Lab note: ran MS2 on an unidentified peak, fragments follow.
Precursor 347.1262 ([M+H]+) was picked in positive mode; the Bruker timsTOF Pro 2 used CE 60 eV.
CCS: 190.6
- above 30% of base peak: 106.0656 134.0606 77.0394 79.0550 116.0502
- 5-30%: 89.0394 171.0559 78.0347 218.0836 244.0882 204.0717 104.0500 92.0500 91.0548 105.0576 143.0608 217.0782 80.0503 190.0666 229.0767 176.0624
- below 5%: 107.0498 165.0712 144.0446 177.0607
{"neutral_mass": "346.1178", "precursor_ion": "C18H15N6O2+", "fragments": "134.0606 C8H8NO+, 106.0656 C7H8N+, 77.0394 C6H5+", "diagnostic_ions": "91.0548 = benzyl/tropylium, 77.0394 = phenyl", "formula": "C18H14N6O2", "rdbe": "15", "groups": "amide, benzene ring, pyrazole", "smiles": "NC(=O)c1cccc(Cn2nnc3c(cnn3-c3ccccc3)c2=O)c1", "name": "3-({4-oxo-7-phenyl-3H,4H,7H-pyrazolo[3,4-d][1,2,3]triazin-3-yl}methyl)benzamide"}
